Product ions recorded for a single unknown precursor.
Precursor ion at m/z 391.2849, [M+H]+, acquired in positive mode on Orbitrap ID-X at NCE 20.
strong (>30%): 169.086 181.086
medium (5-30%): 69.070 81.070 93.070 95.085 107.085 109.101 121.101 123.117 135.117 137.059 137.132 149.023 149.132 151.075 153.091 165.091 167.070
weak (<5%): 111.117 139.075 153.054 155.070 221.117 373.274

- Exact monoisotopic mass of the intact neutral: 390.2770
- Precursor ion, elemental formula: C24H39O4+
- Which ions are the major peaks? 181.086 C10H13O3+; 169.086 C9H13O3+; 95.085 C7H11+; 81.070 C6H9+; 69.070 C5H9+
- Fragment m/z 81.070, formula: C6H9+
- m/z 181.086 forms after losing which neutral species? C14H26O
- Assigned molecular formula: C24H38O4
- Total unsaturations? 6
- Chemical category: Prenol lipids
- Identify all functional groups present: ketone, alcohol, methoxy, prenyl
- Identity: antroquinonol
- Report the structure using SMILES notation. COC1=C(OC)C(O)C(CC=C(C)CCC=C(C)CCC=C(C)C)C(C)C1=O
